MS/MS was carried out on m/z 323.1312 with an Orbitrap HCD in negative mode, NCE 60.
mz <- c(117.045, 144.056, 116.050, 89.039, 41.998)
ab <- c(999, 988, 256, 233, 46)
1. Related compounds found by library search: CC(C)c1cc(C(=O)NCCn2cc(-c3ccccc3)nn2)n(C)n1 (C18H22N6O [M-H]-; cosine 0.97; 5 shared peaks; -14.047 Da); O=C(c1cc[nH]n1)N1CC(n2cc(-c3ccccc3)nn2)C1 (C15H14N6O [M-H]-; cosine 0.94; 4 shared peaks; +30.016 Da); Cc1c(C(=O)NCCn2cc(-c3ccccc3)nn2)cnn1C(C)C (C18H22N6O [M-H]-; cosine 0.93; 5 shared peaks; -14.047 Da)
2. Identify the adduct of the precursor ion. [M-H]-
3. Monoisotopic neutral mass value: 324.1386
4. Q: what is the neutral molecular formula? C18H17FN4O
5. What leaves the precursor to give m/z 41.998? C17H16FN3
6. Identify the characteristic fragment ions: 41.998 = cyanate
7. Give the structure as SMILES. Cc1cccc(C(=O)NCCn2cc(-c3ccccc3)nn2)c1F
